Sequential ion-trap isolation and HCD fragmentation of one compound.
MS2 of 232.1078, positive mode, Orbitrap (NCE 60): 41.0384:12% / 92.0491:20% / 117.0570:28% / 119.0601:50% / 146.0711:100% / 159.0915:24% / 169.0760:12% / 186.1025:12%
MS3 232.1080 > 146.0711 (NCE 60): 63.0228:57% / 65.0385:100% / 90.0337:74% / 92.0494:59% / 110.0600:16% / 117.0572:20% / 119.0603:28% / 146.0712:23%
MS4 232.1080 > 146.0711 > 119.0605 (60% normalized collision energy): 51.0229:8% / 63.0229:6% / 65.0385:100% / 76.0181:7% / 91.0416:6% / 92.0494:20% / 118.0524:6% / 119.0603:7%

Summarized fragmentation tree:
C12H14N3O2+ -(C4H6O2)-> C8H8N3+ -(CHN)-> C7H7N2+
Q: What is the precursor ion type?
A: [M+H]+
Q: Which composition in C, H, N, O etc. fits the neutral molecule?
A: C12H13N3O2
Q: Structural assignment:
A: Cc1cnc2c(c1)c(C1CC1)nn2CC(=O)O
